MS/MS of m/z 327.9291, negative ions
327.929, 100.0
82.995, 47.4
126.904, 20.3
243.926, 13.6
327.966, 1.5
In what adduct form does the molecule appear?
[M-H]-
Monoisotopic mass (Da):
328.9371
Candidate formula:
C11H8INOS
Translate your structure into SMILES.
N(C(=O)c1cccs1)c1ccc(I)cc1
Which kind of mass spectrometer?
Orbitrap ID-X
Energy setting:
NCE 20%
